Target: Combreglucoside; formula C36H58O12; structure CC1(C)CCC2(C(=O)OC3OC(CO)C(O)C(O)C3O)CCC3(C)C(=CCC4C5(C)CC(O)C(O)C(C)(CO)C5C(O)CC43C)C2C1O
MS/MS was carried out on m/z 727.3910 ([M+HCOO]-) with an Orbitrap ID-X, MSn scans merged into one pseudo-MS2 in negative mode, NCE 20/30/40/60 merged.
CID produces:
tall, > 30 %: 519.3308
medium, 5–30 %: 44.9980	73.0291	207.0501	325.0363	389.2834	391.2983	407.2938	727.3898
short, ≤ 5 %: 71.0136	83.0497	101.0239	176.0474	377.2815	519.2396
